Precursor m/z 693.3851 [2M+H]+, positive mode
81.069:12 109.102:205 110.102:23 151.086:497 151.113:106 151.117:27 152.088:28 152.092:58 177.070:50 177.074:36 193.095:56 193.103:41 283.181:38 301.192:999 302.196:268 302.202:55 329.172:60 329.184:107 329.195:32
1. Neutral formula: C19H26N2O4
2. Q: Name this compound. 3-cyclohexyl-3-[(4-acetamidophenyl)carbamoyl]-3-methylpropanoic acid
3. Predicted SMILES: N(C(C)=O)c1ccc(NC(=O)C(C)(CC(=O)O)C2CCCCC2)cc1
4. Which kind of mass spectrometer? Bruker timsTOF Pro 2
5. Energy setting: 60 eV
6. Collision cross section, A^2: 267.9
